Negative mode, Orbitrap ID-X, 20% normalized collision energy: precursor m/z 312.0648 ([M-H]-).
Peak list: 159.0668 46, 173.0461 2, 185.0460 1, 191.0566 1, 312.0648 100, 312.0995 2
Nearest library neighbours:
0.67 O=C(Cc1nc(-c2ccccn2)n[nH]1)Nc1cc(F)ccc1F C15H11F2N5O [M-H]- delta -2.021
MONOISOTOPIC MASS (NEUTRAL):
313.0730
From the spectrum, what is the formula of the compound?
C15H12ClN5O
Structure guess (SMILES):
O=C(Cc1nc(-c2ccccn2)n[nH]1)Nc1ccc(Cl)cc1
